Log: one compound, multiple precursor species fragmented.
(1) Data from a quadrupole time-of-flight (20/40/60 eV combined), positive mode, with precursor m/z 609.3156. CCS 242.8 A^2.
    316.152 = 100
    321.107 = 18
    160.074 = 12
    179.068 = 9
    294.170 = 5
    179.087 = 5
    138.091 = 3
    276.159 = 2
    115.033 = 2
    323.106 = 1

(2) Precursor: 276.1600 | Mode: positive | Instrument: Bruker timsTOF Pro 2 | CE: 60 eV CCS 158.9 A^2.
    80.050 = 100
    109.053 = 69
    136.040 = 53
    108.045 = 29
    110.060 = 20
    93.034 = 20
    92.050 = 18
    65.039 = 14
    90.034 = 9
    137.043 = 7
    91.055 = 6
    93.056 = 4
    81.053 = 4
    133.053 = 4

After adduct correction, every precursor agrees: 293.1632 from 609.3156 as [2M+Na]+, 293.1633 from 276.1600 as [M+H-H2O]+.
Which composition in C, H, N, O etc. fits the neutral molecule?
C16H23NO4
For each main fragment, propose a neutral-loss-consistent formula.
from the [2M+Na]+ precursor, 316.152 C16H23NNaO4+; 179.068 C8H12NaO3+; 160.074 C8H11NNaO+
Structure, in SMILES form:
CCOc1ccccc1NC(=O)CC(CC)(CC)C(=O)O
